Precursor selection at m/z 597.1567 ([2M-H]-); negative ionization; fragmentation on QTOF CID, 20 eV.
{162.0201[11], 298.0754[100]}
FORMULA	C13H17NO5S
SMILES	CC(C)(C)S(=O)(=O)CC(=O)Nc1cccc(C(=O)O)c1
